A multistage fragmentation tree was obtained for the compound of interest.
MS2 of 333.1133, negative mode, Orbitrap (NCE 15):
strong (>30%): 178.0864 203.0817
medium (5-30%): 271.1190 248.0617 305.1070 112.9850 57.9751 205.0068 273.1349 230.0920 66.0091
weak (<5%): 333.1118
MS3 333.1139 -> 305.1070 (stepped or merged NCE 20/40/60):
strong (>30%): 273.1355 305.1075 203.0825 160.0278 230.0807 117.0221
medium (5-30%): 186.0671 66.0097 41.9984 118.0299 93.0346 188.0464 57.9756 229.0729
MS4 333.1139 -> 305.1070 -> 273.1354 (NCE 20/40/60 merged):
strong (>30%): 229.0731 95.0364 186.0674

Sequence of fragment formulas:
C14H17N6O2S- -(N2)-> C14H17N4O2S- -(S)-> C14H17N4O2-
Q: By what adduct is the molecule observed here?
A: [M-H]-
Q: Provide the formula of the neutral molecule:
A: C14H18N6O2S
Q: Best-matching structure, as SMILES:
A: CCCOc1ccc(C(=O)NC(=S)Nc2nnn(CC)n2)cc1
Q: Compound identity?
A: N-[(2-ethyl-2H-tetrazol-5-yl)carbamothioyl]-4-propoxybenzamide
